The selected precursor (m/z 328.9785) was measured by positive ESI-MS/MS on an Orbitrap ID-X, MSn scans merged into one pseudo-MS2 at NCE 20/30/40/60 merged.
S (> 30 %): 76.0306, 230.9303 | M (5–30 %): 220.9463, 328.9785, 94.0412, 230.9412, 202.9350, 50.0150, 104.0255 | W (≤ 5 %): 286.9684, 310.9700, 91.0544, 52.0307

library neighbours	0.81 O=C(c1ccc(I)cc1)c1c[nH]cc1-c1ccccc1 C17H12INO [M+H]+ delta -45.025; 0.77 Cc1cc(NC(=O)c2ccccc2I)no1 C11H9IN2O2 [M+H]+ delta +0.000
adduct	[M+H]+
neutral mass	327.9709
formula	C11H9IN2O2
fragments	286.9684 C9H8IN2O+; 230.9303 C7H4IO+; 202.9350 C6H4I+; 104.0255 C7H4O+; 76.0306 C6H4+
smiles	c1c(NC(=O)c2cccc(I)c2)noc1C
